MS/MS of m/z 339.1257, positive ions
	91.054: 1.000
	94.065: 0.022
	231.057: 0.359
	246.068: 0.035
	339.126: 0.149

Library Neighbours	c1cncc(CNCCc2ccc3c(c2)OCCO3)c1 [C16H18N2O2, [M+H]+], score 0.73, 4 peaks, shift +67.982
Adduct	[M+H]+
Formula	C20H19ClN2O
Smiles	Clc1cc(CNCc2cccnc2)ccc1OCc1ccccc1
Instrument	Orbitrap ID-X
Collision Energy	NCE 15
